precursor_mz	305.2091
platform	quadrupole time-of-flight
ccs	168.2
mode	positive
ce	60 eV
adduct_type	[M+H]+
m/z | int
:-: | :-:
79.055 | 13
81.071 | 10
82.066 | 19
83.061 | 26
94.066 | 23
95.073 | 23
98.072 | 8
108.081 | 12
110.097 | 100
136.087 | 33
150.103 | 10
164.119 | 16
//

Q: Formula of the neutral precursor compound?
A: C15H24N6O
Q: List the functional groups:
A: tertiary amine, piperidine
Q: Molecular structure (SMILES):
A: CCc1noc(CN2CCCC(Cn3nc(C)nc3C)C2)n1
Q: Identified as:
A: 3-[(3,5-dimethyl-1H-1,2,4-triazol-1-yl)methyl]-1-[(3-ethyl-1,2,4-oxadiazol-5-yl)methyl]piperidine
